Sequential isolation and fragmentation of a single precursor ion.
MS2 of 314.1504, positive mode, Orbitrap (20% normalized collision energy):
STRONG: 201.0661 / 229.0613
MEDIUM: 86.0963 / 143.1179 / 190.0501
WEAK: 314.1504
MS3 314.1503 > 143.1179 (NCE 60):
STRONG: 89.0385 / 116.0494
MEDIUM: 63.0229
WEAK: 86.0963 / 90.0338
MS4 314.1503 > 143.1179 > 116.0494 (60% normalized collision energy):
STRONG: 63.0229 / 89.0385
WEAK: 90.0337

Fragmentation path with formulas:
C17H20N3O3+ -(C10H5NO2)-> C7H15N2O+
- Ionization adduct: [M+H]+
- MolecularFormula: C17H19N3O3
- Give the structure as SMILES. C(=O)(NCC(=O)N1CCC(C)C1)c1c[nH]c2ccccc2c1=O
